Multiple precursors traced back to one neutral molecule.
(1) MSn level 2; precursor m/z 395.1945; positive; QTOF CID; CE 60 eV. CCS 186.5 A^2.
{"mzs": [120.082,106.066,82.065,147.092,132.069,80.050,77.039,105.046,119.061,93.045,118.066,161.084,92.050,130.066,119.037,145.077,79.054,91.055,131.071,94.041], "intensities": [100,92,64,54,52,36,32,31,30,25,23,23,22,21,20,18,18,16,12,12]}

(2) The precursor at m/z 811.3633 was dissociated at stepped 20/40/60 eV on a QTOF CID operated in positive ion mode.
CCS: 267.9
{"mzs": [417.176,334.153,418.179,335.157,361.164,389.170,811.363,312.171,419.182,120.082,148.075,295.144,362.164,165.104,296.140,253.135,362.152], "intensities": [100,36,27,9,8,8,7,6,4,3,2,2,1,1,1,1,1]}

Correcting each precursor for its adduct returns 394.1872 from 395.1945 as [M+H]+; 394.1870 from 811.3633 as [2M+Na]+.
Q: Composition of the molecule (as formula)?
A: C19H22N8O2
Q: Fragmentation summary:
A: from the [M+H]+ precursor, 147.092 C9H11N2+; 120.082 C8H10N+; 106.066 C7H8N+; 82.065 C5H8N+; 80.050 C5H6N+
Q: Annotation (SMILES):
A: NC(=O)CCN(C(=O)C1CCN(c2ccc3nnnn3n2)CC1)c1ccccc1
